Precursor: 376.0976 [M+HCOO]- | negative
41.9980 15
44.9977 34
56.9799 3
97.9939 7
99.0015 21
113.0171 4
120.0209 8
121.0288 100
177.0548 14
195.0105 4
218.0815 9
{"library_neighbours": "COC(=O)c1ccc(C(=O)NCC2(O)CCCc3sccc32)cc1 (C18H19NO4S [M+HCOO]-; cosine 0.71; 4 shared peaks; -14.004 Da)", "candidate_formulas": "C8H19ClFN7O2S (+0.1 ppm), C16H14F5NO (-0.5 ppm), C16H17N3O3S (+1.0 ppm), C12H20ClF2NO5 (-1.2 ppm), C15H22ClNO3S (-4.5 ppm); 35 CHNOPSFCl formulas within 5 ppm", "formula": "C16H17N3O3S", "groups": "ester, amide, methoxy, benzene ring, pyrrolidine, thiazole", "smiles": "COC(=O)c1ccc(C(=O)NC2CCN(c3nccs3)C2)cc1", "instrument": "Orbitrap ID-X", "collision_energy": "NCE 60"}
